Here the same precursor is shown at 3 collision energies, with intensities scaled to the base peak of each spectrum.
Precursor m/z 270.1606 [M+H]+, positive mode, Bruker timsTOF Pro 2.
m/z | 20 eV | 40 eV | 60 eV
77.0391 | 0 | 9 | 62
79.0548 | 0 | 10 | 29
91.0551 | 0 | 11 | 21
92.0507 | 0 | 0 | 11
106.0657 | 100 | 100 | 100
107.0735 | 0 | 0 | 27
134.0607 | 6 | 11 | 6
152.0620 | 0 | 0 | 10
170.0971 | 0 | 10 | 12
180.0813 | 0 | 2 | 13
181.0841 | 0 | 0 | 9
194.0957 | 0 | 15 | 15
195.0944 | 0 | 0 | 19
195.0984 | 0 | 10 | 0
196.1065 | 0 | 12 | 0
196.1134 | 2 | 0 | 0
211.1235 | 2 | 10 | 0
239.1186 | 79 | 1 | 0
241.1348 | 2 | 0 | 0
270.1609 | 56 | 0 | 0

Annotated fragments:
239.1186 C15H15N2O+, 195.0944 C13H11N2+, 134.0607 C8H8NO+, 107.0735 C7H9N+, 106.0657 C7H8N+, 92.0507 C6H6N+, 91.0551 C7H7+, 79.0548 C6H7+
So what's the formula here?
C16H19N3O
Inferred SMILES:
CNCc1cccc(NC(=O)Cc2ccc(C)nc2)c1
